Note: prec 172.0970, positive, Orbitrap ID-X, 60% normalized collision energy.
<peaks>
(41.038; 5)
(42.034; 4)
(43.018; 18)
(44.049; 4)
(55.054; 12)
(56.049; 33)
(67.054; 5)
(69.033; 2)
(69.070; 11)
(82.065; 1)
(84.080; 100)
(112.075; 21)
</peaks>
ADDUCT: [M+H]+
NEUTRAL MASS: 171.0895
CANDIDATE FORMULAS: C8H13NO3 (+1.1 ppm)
FORMULA: C8H13NO3
PRECURSOR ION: C8H14NO3+
DIAGNOSTIC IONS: 84.080 = tetrahydropyridinium (piperidine type)
SMILES: CC(=O)N1CCCC(C(=O)O)C1
